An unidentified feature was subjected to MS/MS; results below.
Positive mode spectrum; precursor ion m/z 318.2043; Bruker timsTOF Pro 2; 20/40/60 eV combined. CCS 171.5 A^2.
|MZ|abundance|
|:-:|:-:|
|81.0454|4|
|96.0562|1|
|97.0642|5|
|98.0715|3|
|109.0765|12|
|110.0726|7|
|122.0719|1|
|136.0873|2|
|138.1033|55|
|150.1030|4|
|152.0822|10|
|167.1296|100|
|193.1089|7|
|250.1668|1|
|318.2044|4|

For [M+H]+ the neutral molecule weighs 318.2043 - 1.0073 = 317.1970.
A 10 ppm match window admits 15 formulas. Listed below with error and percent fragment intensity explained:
C12H24FN7O2 -1.7 ppm, 97%
C15H23N7O +1.9 ppm, 100%
C13H28N5O2P -3.3 ppm, 96%
C12H27N7OS -8.7 ppm, 96%
Final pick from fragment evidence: C15H23N7O, at +1.9 ppm, RDBE 8.
Formulas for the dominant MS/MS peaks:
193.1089 C9H13N4O+, loss of C6H11N3
167.1296 C8H15N4+, loss of C7H9N3O
152.0822 C7H10N3O+, loss of C8H14N4
150.1030 C8H12N3+, loss of C7H12N4O
138.1033 C7H12N3+, loss of C8H12N4O
110.0726 C5H8N3+, loss of C10H16N4O
109.0765 C6H9N2+, loss of C9H15N5O
97.0642 C6H9O+, loss of C9H15N7
81.0454 C4H5N2+, loss of C11H19N5O
Substructure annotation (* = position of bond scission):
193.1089 *C(=O)N1CCCC(c2nncn2C)C1
167.1296 *N1CCCC(c2nncn2C)C1
152.0822 *C(=O)NCCCn1cccn1
150.1030 *CCCC(C*)c1nncn1C
Formula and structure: C15H23N7O; Cn1cnnc1C1CCCN(C(=O)NCCCn2cccn2)C1
